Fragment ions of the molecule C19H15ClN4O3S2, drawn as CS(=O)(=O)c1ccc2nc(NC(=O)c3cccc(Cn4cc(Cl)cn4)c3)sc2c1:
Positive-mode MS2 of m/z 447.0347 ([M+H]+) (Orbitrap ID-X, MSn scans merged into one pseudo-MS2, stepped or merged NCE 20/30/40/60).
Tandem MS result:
# 质荷比	相对强度
219.032	1.00
89.039	0.81
345.036	0.43
135.044	0.37
191.037	0.15
156.068	0.15
118.041	0.14
63.023	0.11
164.026	0.10
266.051	0.09
237.048	0.08
90.046	0.07
155.060	0.07
447.035	0.06
238.056	0.06
77.038	0.06
128.049	0.06
79.054	0.05
129.057	0.05
107.049	0.05
